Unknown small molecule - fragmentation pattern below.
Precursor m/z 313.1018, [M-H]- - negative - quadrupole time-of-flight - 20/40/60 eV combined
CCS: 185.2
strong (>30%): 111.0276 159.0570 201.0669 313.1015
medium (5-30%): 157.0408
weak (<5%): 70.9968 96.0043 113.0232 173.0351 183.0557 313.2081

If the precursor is [M-H]-, then M = 313.1018 + 1.0073 = 314.1091 Da.
Only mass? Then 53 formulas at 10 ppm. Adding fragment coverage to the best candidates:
C8H20FN6O2PS +0.2 ppm, 100%
C17H18N2O2S +0.6 ppm, 99%
C10H15FN8OS +5.5 ppm, 100%
C8H17F2N6O3P +7.3 ppm, 100%
C17H18N2O2S and C10H15FN8OS tie on the fragments. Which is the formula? C17H18N2O2S (+0.6 ppm, RDBE 10).
What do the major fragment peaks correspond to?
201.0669 C11H9N2O2-, loss of C6H8S
159.0570 C9H7N2O-, loss of C8H10OS
157.0408 C9H5N2O-, loss of C8H12OS
111.0276 C6H7S-, loss of C11H10N2O2
96.0043 C5H4S-, loss of C12H13N2O2
On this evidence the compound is 4,5-dimethyl-N-(2-oxo-2,3,4,5-tetrahydro-1H-1-benzazepin-7-yl)thiophene-2-carboxamide (C17H18N2O2S), SMILES Cc1cc(C(=O)Nc2ccc3c(c2)CCCC(=O)N3)sc1C.
